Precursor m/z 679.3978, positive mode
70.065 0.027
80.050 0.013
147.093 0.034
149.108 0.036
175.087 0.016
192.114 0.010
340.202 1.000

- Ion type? [2M+H]+
- MolecularFormula: C20H25N3O2
- Parent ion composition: C40H51N6O4+
- How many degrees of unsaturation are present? 10
- Structure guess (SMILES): CC(CCc1ccc(O)cc1)NC(=O)N1CCCC1c1ccncc1
- What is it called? N-[4-(4-hydroxyphenyl)butan-2-yl]-2-(pyridin-4-yl)pyrrolidine-1-carboxamide
- MS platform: Bruker timsTOF Pro 2
- CE: 20/40/60 eV combined
- CCS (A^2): 252.7
